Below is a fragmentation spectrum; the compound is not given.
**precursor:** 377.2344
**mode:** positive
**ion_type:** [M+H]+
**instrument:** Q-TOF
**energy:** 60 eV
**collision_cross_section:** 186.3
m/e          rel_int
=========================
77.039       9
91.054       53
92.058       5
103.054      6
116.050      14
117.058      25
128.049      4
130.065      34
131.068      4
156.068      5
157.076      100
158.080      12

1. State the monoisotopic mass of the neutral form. 376.2263
2. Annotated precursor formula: C23H29N4O+
3. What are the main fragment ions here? 157.076 C10H9N2+; 130.065 C9H8N+; 117.058 C8H7N+; 116.050 C8H6N+; 91.054 C7H7+
4. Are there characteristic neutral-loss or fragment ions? 91.054 = benzyl/tropylium; 77.039 = phenyl
5. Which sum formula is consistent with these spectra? C23H28N4O
6. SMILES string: c1ccc(CN2CCCOC(CNCc3ccn(-c4ccccc4)n3)C2)cc1
7. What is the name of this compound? [(4-benzyl-1,4-oxazepan-2-yl)methyl][(1-phenyl-1H-pyrazol-3-yl)methyl]amine
